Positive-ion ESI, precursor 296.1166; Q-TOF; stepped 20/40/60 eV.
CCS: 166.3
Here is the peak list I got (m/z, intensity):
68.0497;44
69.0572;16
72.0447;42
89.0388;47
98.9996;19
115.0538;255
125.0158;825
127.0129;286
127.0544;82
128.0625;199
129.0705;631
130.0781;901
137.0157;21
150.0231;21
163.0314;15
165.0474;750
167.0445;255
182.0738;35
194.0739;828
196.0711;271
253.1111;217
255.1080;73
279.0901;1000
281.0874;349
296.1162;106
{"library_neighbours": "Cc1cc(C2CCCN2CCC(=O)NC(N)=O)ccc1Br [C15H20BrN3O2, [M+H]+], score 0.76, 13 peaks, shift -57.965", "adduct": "[M+H]+", "neutral_mass": "295.1088", "candidate_formulas": "C9H15F2N5O4 (+0.4 ppm), C10H19FN3O4P (-1.3 ppm), C14H18ClN3O2 (+1.9 ppm), C13H18N3O3P (+2.5 ppm), C9H18ClF4N3O (+6.3 ppm); 31 CHNOPSFCl formulas within 10 ppm", "formula": "C14H18ClN3O2", "fragments": "279.0901 C14H16ClN2O2+, 194.0739 C11H13ClN+, 130.0781 C10H10+", "diagnostic_ions": "125.0158 = chlorobenzyl", "smiles": "NC(=O)NC(=O)CCN1CCCC1c1ccc(Cl)cc1"}
